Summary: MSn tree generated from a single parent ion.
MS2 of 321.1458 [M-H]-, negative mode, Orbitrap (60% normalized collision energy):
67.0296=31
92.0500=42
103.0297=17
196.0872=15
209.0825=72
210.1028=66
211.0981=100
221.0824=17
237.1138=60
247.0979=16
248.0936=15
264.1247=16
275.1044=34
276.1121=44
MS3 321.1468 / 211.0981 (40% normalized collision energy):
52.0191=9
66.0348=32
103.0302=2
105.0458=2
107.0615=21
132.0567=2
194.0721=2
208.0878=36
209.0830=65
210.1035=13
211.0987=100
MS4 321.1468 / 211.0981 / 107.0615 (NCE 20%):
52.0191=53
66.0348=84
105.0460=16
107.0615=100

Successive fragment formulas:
C17H17N6O-, minus C5H6N2O gives C12H11N4-
1. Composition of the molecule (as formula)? C17H18N6O
2. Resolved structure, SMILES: OCCn1cc(Nc2nc(-c3cccnc3)nc3c2CCC3)cn1
